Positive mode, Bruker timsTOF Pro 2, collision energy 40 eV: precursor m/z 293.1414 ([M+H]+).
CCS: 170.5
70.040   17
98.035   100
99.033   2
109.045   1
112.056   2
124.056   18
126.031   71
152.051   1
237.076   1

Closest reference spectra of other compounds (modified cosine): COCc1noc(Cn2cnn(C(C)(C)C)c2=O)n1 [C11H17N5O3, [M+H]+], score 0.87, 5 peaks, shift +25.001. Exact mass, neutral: 292.1336. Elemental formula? C14H17FN4O2. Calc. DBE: 8. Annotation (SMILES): CC(C)(C)n1ncn(CC(=O)Nc2ccccc2F)c1=O.
